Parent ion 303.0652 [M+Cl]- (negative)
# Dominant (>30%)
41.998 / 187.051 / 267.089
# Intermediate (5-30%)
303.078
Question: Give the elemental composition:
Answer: C14H12N4O2
Question: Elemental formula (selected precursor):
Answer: C14H12ClN4O2-
Question: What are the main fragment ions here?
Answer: 267.089 C14H11N4O2-; 187.051 C10H7N2O2-; 41.998 CNO-
Question: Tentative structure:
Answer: O=C(NCc1cnc[nH]1)c1cc(-c2ccccc2)no1
Question: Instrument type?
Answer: Orbitrap ID-X
Question: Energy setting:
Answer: 20% (normalized)
